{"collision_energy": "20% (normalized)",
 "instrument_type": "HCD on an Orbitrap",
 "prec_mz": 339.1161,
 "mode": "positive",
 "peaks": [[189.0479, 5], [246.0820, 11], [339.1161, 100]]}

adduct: [M+H]+
precursor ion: C19H19N2O2S+
fragments: 246.0820 C13H14N2OS+, 189.0479 C10H9N2S+
formula: C19H18N2O2S
rdbe: 12
groups: amide, benzene ring, pyridine, thiophene
smiles: CC(Oc1ccccc1)C(=O)NCc1ccnc(-c2ccsc2)c1
